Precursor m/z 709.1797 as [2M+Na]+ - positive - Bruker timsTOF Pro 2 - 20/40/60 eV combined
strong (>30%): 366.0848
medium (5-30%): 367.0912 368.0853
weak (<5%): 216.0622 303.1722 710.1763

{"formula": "C15H14ClN7O", "precursor_ion": "C30H28Cl2N14NaO2+", "smiles": "Cc1nc(C(=O)NC2CCc3c(Cl)cccc32)nn1-c1nnc[nH]1"}
